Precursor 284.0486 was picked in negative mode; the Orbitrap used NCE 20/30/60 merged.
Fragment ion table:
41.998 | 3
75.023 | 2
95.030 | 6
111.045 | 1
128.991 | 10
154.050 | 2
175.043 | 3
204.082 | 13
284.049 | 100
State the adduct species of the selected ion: [M-H]-. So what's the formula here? C13H13ClFNO3. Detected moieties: carboxylic acid; amide; benzene ring; aryl fluoride; aryl chloride. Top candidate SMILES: N(C(=O)c1cccc(F)c1Cl)C1(C(=O)O)CCCC1.
